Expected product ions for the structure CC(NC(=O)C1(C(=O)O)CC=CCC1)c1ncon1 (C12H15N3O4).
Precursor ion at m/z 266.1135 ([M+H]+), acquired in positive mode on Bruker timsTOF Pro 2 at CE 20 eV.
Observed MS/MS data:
large (> 30 %): 114.067 / 220.108 / 79.055 / 140.046
medium (5–30 %): 248.103 / 97.040 / 150.092 / 81.070
Ion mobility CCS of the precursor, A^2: 155.5
